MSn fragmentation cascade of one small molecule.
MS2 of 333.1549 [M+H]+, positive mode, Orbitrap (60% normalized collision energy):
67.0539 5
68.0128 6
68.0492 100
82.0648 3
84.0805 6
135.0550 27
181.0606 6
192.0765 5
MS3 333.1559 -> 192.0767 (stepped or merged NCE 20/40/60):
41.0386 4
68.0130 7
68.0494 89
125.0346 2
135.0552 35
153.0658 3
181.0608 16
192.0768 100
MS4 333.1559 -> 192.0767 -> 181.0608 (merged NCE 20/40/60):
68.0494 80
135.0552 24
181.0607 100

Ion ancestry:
C16H21N4O4+ -(C7H11NO2)-> C9H10N3O2+
What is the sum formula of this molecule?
C16H20N4O4
Give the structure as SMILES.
O=C(c1cc(=O)[nH]c(C2CC2)n1)N1CCC(N2CCOC2=O)CC1
